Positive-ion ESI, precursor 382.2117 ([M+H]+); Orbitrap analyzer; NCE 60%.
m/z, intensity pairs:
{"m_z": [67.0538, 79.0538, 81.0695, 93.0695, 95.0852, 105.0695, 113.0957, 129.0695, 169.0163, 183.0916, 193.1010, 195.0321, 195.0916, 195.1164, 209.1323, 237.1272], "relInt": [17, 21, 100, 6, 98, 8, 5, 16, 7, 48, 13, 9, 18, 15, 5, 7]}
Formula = C22H27N3O3
Groups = ester, amide, methoxy, benzene ring
Smiles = COC(=O)CC1CCC(c2ccc(-c3nc(C(N)=O)c(C)nc3C)cc2)CC1
